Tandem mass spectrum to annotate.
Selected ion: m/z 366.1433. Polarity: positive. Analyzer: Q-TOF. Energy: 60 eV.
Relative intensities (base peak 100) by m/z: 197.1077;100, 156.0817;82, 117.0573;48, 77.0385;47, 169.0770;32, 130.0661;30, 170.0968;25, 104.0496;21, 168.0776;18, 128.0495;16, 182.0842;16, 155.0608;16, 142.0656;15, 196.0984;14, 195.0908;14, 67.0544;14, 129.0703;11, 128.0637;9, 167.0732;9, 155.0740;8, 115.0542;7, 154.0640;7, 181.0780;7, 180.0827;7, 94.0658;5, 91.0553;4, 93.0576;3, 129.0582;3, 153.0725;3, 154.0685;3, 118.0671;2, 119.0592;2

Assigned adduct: [M+Na]+. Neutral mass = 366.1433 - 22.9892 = 343.1541 Da.
Searched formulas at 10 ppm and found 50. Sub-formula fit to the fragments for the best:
C19H17N7 -1.4 ppm, 97%
C18H21N3O4 +2.5 ppm, 100%
C16H18FN7O -4.7 ppm, 100%
C18H22ClN5 -6.7 ppm, 97%
Coverage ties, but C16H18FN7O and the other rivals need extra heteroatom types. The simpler C18H21N3O4 is right (+2.5 ppm; RDBE 10).
Explained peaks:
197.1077 C13H13N2+, loss of C5H8NNaO4
182.0842 C12H10N2+, loss of C6H11NNaO4
169.0770 C11H9N2+, loss of C7H12NNaO4
104.0496 C7H6N+, loss of C11H15N2NaO4
77.0385 C6H5+, loss of C12H16N3NaO4; phenyl
Fragment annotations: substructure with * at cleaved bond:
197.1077 *Cc1nn(-c2ccccc2)c2c1CCC2
182.0842 *c1nn(-c2ccccc2)c2c1CCC2
77.0385 *c1ccccc1
Output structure c12c(COC(=O)CN(C)C(=O)OC)nn(-c3ccccc3)c1CCC2, formula C18H21N3O4.
